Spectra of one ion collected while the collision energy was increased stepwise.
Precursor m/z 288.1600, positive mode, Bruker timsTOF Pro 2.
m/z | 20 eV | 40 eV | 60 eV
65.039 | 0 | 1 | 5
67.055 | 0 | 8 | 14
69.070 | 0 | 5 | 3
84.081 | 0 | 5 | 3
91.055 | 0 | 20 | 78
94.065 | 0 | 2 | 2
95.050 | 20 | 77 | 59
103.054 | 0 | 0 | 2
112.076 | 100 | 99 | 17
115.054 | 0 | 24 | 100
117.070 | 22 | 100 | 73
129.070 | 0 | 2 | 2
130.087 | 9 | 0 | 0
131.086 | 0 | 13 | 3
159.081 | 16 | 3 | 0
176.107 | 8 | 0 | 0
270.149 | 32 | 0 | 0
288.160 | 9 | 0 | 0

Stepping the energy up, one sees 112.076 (C6H10NO+) lose its lead to 115.054 (C9H7+).
Q: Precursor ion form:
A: [M+H]+
Q: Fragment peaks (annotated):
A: 270.149 C17H20NO2+, 159.081 C11H11O+, 131.086 C10H11+, 117.070 C9H9+, 115.054 C9H7+, 112.076 C6H10NO+, 95.050 C6H7O+, 91.055 C7H7+
Q: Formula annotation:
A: C17H21NO3
Q: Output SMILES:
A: C=CC(CC(=O)NC1CCCC1C(=O)O)c1ccccc1
